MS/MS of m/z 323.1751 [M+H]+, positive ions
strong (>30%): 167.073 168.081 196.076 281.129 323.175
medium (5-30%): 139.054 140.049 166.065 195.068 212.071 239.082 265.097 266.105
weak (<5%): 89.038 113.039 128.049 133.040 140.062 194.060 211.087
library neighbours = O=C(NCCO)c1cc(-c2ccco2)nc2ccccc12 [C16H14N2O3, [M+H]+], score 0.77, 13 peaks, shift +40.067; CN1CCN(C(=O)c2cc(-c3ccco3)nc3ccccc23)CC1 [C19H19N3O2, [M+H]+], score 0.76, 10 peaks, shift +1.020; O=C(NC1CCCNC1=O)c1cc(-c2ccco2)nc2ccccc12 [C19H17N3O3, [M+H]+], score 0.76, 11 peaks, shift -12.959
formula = C20H22N2O2
fragments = 281.129 C17H17N2O2+; 196.076 C13H10NO+; 168.081 C12H10N+; 167.073 C12H9N+; 166.065 C12H8N+
rdbe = 11
groups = amide, benzene ring, pyridine, furan
smiles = CCCCCCNC(=O)c1cc(-c2ccco2)nc2ccccc12
instrument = Orbitrap ID-X, MSn scans merged into one pseudo-MS2
collision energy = NCE 20/30/40/60 merged
